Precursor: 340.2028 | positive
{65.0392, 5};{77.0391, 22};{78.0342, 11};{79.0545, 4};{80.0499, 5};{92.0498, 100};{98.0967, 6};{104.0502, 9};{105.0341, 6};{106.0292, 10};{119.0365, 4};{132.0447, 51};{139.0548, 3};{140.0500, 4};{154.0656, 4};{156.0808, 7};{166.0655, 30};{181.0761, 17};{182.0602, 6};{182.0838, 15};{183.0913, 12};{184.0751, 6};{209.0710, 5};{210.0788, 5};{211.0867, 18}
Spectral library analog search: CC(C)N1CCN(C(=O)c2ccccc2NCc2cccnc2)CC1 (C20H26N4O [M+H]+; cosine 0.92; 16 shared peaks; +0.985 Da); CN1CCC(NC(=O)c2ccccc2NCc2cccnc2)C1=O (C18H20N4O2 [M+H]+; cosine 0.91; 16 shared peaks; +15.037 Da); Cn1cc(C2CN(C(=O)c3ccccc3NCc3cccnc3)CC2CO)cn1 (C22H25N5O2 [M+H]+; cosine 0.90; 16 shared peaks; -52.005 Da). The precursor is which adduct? [M+H]+. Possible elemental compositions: C14H31Cl2N5 (-0.4 ppm), C20H25N3O2 (+2.5 ppm), C15H31FNO4P (-5.7 ppm), C13H30N3O5P (+9.5 ppm); 29 CHNOPSFCl formulas within 10 ppm. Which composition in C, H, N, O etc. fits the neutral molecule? C20H25N3O2. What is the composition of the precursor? C20H26N3O2+. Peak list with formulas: 211.0867 C13H11N2O+, 166.0655 C12H8N+, 132.0447 C8H6NO+, 92.0498 C6H6N+, 77.0391 C6H5+. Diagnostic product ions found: 105.0341 = benzoyl; 77.0391 = phenyl. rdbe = 10. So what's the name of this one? 2-[3-(methoxymethyl)piperidine-1-carbonyl]-N-[(pyridin-3-yl)methyl]aniline. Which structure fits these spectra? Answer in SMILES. c1(CNc2ccccc2C(=O)N2CCCC(COC)C2)cccnc1. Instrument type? Bruker timsTOF Pro 2. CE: 60 eV. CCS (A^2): 177.4.
